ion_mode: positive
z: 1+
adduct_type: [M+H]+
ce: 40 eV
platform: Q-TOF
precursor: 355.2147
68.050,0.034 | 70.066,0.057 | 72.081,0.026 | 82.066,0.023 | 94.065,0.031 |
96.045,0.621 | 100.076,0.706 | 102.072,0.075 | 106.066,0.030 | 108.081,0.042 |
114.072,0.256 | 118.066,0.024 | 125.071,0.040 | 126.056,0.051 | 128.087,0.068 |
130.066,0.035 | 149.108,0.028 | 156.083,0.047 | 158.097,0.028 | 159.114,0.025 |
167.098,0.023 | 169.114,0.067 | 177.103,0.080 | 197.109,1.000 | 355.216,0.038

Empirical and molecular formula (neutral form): C17H27FN4O3. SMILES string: C1(C(=O)N(C)CC2CC(F)CN2Cc2cc(C)no2)CN(C)CCO1.
